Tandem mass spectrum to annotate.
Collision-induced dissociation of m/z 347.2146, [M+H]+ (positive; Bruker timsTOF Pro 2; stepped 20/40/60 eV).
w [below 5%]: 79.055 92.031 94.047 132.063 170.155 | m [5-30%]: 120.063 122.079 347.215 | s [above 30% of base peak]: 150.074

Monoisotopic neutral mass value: 346.2068. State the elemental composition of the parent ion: C17H29F2N2O3+. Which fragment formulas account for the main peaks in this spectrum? 150.074 C6H10F2NO+, 122.079 C5H10F2N+, 120.063 C5H8F2N+, 94.047 C3H6F2N+. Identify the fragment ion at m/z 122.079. C5H10F2N+. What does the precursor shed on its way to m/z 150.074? C11H19NO2. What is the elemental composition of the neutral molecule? C17H28F2N2O3. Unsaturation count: 4. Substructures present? amide, tertiary amine, morpholine. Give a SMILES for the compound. CCOC1CC(NC(=O)C2COCCN2CC(F)F)C12CCCC2.
